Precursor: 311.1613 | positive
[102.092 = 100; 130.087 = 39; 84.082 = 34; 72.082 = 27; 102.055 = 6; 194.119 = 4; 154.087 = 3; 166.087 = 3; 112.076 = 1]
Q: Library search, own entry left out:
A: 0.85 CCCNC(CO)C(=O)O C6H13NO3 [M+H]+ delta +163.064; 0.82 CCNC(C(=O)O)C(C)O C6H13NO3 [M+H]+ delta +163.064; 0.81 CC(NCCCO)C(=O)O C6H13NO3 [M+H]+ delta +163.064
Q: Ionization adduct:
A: [M+H]+
Q: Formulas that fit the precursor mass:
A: C8H19F5N6O (-0.1 ppm), C15H22N2O5 (+3.7 ppm), C13H24F2N2O2S (+4.4 ppm); 31 CHNOPSFCl formulas within 10 ppm
Q: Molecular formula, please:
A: C15H22N2O5
Q: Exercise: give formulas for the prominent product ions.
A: 130.087 C6H12NO2+, 102.092 C5H12NO+, 102.055 C4H8NO2+, 84.082 C5H10N+, 72.082 C4H10N+
Q: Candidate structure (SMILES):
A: CCC(C(=O)O)N(C)CC(=O)Nc1cc(OC)cc(OC)c1
Q: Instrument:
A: Bruker timsTOF Pro 2
Q: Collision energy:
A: 40 eV
Q: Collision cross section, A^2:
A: 176.1
